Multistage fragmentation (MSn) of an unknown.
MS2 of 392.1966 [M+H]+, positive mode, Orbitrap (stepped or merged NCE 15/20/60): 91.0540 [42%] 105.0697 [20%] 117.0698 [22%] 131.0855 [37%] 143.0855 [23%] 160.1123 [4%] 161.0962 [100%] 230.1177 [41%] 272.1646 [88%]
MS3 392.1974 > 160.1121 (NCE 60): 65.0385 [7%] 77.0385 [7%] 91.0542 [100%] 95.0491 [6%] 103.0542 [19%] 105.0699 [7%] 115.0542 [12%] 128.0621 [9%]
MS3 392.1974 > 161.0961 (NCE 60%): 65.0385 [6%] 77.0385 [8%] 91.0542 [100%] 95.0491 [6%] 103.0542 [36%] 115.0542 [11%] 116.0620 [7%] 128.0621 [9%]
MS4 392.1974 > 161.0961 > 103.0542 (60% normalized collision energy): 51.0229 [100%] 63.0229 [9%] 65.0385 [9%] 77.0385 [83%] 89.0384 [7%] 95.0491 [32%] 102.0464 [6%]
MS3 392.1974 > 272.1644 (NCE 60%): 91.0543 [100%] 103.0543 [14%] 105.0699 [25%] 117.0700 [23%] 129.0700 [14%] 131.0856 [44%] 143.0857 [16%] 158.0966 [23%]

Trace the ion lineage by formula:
C23H26N3O3+ -(C12H12N2O3)-> C11H14N+
C23H26N3O3+ -(C12H13N3O2)-> C11H13O+ -(C3H6O)-> C8H7+
C23H26N3O3+ -(C6H4N2O)-> C17H22NO2+
formula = C23H25N3O3
smiles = N#Cc1cccnc1OC1CCN(C(=O)C2(c3ccccc3)CCOCC2)CC1
